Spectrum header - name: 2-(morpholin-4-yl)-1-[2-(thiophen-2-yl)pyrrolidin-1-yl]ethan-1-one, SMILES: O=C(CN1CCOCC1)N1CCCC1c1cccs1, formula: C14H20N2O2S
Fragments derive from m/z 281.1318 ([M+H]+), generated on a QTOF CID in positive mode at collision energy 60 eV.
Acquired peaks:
S, >30%: m/z 100.076 [C5H10NO+]
M, 5-30%: m/z 70.065 [C4H8N+]	72.081 [C4H10N+]
W, <5%: m/z 97.011 [C5H5S+]
CCS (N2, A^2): 162.0
